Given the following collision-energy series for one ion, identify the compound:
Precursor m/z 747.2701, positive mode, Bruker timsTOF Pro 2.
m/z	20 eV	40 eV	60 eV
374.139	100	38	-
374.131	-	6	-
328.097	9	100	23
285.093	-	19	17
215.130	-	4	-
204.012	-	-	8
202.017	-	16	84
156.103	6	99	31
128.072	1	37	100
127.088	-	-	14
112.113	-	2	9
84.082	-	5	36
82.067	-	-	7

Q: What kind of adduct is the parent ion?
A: [2M+H]+
Q: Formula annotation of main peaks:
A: 202.017 C7H8NO4S+, 156.103 C8H14NO2+, 128.072 C6H10NO2+, 127.088 C6H11N2O+, 84.082 C5H10N+
Q: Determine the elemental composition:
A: C15H23N3O6S
Q: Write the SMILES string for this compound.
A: CCOC(=O)N1CCC(NS(=O)(=O)c2cc(C(=O)OC)n(C)c2)CC1
Q: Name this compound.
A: ethyl 4-[5-(methoxycarbonyl)-1-methyl-1H-pyrrole-3-sulfonamido]piperidine-1-carboxylate
